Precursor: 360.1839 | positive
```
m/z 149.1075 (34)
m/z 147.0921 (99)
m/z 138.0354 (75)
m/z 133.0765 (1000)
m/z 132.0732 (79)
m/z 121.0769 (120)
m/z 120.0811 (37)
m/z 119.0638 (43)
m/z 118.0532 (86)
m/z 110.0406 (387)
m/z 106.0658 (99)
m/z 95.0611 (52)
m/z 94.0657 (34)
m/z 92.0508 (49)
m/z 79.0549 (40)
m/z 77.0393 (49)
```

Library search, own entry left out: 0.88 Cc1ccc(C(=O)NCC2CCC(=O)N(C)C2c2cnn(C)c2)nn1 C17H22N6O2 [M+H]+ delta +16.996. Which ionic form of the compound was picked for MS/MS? [M+H]+. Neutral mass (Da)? 359.1758. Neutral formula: C18H22FN5O2. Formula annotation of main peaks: 149.1075 C9H13N2+, 147.0921 C9H11N2+, 138.0354 C7H5FNO+, 133.0765 C8H9N2+, 120.0811 C8H10N+, 110.0406 C6H5FN+. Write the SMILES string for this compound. CN1C(=O)CCC(CNC(=O)Cc2ncccc2F)C1c1cnn(C)c1. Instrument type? Bruker timsTOF Pro 2. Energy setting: 60 eV. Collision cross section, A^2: 180.1.
